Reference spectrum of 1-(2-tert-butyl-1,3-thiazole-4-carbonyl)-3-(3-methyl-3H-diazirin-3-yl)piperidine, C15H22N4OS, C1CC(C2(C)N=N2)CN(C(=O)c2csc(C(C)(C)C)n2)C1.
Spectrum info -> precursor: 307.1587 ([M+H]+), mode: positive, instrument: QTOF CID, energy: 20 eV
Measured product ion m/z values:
strong (>30%): 168.0486 [C8H10NOS+]
medium (5-30%): 95.0863 [C7H11+] 186.0600 197.0751 [C9H13N2OS+] 279.1533 [C15H23N2OS+] 307.1600 [C15H23N4OS+]
weak (<5%): 185.0753 [C8H13N2OS+] 211.0907 [C10H15N2OS+] 261.1427 [C15H21N2S+]
CCS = 171.6
